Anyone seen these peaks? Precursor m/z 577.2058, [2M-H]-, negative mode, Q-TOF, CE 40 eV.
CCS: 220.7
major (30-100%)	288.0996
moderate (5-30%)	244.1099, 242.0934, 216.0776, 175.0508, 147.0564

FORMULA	C14H15N3O4
PRECURSOR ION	C28H29N6O8-
SMILES	Cn1c(=O)[nH]c2ccc(C(=O)N3CCCC3C(=O)O)cc21
